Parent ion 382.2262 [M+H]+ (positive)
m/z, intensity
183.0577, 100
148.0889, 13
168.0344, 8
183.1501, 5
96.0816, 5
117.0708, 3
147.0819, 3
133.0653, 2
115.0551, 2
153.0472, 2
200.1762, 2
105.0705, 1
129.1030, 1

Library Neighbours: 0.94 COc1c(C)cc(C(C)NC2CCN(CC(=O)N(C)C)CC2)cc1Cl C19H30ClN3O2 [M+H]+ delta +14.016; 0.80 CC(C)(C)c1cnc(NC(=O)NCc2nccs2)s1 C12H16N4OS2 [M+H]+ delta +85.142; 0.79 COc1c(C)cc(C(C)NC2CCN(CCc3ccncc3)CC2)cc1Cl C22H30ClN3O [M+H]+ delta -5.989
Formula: C20H32ClN3O2
Smiles: CCCNC(=O)CN1CCC(NC(C)c2cc(C)c(OC)c(Cl)c2)CC1
Instrument: Bruker timsTOF Pro 2
Collision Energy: 40 eV
Ccs: 197.4
